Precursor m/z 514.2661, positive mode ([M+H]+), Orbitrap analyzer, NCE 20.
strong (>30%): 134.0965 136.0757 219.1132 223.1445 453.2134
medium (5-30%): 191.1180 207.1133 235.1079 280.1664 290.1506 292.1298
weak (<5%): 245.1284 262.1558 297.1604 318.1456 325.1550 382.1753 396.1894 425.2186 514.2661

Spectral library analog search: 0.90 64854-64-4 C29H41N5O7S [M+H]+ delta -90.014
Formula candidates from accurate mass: C25H43Cl2F2NO3 (0.0 ppm), C26H35N5O6 (+0.2 ppm), C14H38F2N9O7P (-2.3 ppm); 98 CHNOPSFCl formulas within 5 ppm
Give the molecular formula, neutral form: C26H35N5O6
Signature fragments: 136.0757 = tyrosine immonium
Ring/double-bond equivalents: 12
Ontology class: Amino acids, peptides, and analogues
In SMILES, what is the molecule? CC(NC(=O)C(N)Cc1ccc(O)cc1)C(=O)NCC(=O)N(C)C(Cc1ccccc1)C(=O)NCCO
Molecule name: DAMGO
